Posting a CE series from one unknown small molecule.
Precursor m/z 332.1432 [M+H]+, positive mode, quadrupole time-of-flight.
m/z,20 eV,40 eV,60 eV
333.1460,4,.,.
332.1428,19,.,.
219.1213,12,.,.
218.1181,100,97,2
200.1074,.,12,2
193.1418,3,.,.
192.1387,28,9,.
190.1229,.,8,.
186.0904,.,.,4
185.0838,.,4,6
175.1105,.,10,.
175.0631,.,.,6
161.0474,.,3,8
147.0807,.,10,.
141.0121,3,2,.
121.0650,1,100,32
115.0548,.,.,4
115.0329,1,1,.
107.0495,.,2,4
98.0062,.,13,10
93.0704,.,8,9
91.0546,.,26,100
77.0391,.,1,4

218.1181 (C13H16NO2+) rules the low-energy spectrum, and 91.0546 (C7H7+) rules the high-energy one.
Fragments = 218.1181 C13H16NO2+, 200.1074 C13H14NO+, 192.1387 C12H18NO+, 175.1105 C12H15O+, 147.0807 C10H11O+, 121.0650 C8H9O+, 98.0062 C4H4NS+, 91.0546 C7H7+
Formula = C17H21N3O2S
Smiles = COc1ccccc1CC1CCCN1C(=O)NCc1cscn1
